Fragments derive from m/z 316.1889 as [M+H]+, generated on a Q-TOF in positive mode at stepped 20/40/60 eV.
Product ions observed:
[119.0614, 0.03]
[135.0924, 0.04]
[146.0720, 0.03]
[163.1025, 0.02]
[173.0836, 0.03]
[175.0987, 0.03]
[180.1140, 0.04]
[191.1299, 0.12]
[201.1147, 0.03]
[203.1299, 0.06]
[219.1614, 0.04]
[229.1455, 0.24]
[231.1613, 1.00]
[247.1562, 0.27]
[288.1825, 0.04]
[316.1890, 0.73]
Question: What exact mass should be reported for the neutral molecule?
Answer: 315.1808
Question: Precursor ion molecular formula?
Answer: C15H22N7O+
Question: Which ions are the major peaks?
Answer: 247.1562 C13H19N4O+; 231.1613 C13H19N4+; 229.1455 C13H17N4+
Question: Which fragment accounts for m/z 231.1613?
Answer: C13H19N4+
Question: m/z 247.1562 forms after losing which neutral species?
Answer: C2H3N3
Question: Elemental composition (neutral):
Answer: C15H21N7O
Question: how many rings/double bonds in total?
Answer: 9
Question: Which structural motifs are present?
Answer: alcohol, aniline nitrogen, piperidine, pyrrolidine, pyrimidine
Question: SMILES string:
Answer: OC1CN(c2cc(N3CCCCC3)ncn2)CC1n1ccnn1
Question: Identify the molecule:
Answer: rac-(3R,4R)-1-[6-(piperidin-1-yl)pyrimidin-4-yl]-4-(1H-1,2,3-triazol-1-yl)pyrrolidin-3-ol
